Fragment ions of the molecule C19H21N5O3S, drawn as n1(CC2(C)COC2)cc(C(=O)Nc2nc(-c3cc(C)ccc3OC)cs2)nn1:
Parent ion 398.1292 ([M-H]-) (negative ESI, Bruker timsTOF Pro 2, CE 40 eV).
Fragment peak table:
MZ = 162.0145 rel_int = 6
MZ = 163.0208 rel_int = 6
MZ = 172.0226 rel_int = 13
MZ = 187.0335 rel_int = 100
MZ = 218.0518 rel_int = 15
MZ = 219.0594 rel_int = 24
MZ = 228.0366 rel_int = 10
MZ = 243.0595 rel_int = 25
Collision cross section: 211.7
